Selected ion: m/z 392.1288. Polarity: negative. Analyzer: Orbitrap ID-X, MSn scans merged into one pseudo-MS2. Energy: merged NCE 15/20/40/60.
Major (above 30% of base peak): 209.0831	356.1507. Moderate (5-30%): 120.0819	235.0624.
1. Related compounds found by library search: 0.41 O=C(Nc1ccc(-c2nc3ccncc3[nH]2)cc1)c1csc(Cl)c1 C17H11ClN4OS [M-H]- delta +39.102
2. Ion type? [M+Cl]-
3. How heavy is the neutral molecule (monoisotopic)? 357.1590
4. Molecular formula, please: C21H19N5O
5. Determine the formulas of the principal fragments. 356.1507 C21H18N5O-; 235.0624 C13H7N4O-; 209.0831 C12H9N4-; 120.0819 C8H10N-
6. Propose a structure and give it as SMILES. Cc1ccc(NC(=O)Nc2c(-c3ccncc3)nc3ccccn23)cc1C
7. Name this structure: 1-(3,4-DIMETHYLPHENYL)-3-[2-(PYRIDIN-4-YL)IMIDAZO[1,2-A]PYRIDIN-3-YL]UREA
